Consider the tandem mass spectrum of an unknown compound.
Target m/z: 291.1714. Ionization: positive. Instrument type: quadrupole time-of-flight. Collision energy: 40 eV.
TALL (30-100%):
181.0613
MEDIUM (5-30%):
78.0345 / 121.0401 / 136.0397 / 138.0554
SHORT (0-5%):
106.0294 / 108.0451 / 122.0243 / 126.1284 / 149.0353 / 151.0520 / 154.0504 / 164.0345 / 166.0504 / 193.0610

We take [M+H]+, so the intact neutral weighs 291.1714 - 1.0073 = 290.1641 Da.
Tolerance 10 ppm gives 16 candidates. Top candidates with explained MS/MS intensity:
C9H22N8OS +1.4 ppm, 92%
C16H22N2O3 +3.7 ppm, 100%
C11H23ClN6O +6.7 ppm, 91%
The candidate C16H22N2O3 wins on explained fragment intensity; error +3.7 ppm, RDBE 7.
With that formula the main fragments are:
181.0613 C8H9N2O3+, loss of C8H14
164.0345 C8H6NO3+, loss of C8H17N
138.0554 C7H8NO2+, loss of C9H15NO
136.0397 C7H6NO2+, loss of C9H17NO
121.0401 C6H5N2O+, loss of C10H18O2
78.0345 C5H4N+, loss of C11H19NO3
Fragment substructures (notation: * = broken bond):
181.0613 *NC(=O)c1cncc(C(=O)OC)c1
164.0345 *C(=O)c1cncc(C(=O)OC)c1
138.0554 *c1cncc(C(=O)OC)c1
136.0397 *c1cncc(C(=O)OC)c1
What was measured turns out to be O=C(OC)c1cncc(C(=O)NCC2C(C)(C)C2(C)C)c1, i.e. C16H22N2O3.
